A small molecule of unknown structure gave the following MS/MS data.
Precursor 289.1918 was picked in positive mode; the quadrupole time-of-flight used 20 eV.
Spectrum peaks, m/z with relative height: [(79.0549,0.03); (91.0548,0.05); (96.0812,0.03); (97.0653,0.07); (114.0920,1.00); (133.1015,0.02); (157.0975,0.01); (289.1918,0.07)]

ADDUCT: [M+H]+
FORMULA: C17H24N2O2
SMILES: CCCC(NC(=O)NC1CC2CCC1O2)c1ccccc1
